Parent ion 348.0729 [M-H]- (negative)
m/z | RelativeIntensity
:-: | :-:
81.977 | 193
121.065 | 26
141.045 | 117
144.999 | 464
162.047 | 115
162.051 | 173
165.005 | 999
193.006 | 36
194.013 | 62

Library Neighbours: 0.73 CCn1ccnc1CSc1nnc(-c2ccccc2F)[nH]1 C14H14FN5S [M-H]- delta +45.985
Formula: C18H12FN5S
Fragments: 162.047 C8H5FN3-, 141.045 C9H5N2-
Smiles: N#Cc1c(CSc2nnc(-c3ccccc3F)[nH]2)cn2ccccc12
Name: 2-({[5-(2-fluorophenyl)-4H-1,2,4-triazol-3-yl]sulfanyl}methyl)indolizine-1-carbonitrile
Instrument: Bruker timsTOF Pro 2
Collision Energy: 60 eV
Ccs: 182.1
